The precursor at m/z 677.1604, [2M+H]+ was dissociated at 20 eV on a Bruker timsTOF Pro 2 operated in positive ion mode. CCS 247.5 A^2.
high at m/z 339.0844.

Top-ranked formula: C15H18N2O3S2. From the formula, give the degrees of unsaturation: 8.
